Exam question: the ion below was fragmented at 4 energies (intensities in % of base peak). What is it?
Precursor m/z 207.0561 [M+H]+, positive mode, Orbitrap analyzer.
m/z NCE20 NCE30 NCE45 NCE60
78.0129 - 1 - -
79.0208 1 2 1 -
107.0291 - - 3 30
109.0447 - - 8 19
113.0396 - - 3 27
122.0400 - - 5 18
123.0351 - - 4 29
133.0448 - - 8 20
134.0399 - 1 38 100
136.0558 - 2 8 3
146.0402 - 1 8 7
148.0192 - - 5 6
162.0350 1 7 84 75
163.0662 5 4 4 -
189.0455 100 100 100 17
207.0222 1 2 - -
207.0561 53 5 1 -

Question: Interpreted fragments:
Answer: 189.0455 C10H6FN2O+; 109.0447 C7H6F+
Question: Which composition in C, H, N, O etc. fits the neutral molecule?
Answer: C10H7FN2O2
Question: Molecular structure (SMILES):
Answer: O=C(O)c1cn[nH]c1-c1ccc(F)cc1
